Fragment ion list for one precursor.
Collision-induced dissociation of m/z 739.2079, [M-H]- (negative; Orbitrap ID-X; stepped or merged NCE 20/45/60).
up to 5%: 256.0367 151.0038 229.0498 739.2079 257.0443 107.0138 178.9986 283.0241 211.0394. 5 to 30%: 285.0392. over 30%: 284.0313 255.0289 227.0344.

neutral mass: 740.2164
precursor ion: C33H39O19-
fragments: 285.0392 C15H9O6-; 284.0313 C15H8O6-; 256.0367 C14H8O5-; 255.0289 C14H7O5-
diagnostic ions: 151.0038 = flavonoid A-ring RDA ion (1,3A-)
formula: C33H40O19
rdbe: 14
class: Phenylpropanoids and polyketides > Flavonoids > Flavonoid glycosides
np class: Shikimates and Phenylpropanoids > Flavonoids
groups: phenol, alcohol, glycoside, benzene ring
smiles: CC1OC(OCC2OC(Oc3c(-c4ccc(O)cc4)oc4cc(O)cc(O)c4c3=O)C(OC3OC(C)C(O)C(O)C3O)C(O)C2O)C(O)C(O)C1O
name: Clitorin
